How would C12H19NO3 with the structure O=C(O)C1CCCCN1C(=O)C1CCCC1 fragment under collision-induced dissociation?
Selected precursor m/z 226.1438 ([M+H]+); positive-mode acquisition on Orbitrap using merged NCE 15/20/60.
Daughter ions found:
41.0384; 6 "C3H5+" / 56.0492; 2 "C3H6N+" / 69.0695; 42 "C5H9+" / 84.0804; 52 "C5H10N+" / 97.0644; 8 "C6H9O+" / 130.0859; 100 "C6H12NO2+" / 226.1437; 12 "C12H20NO3+"
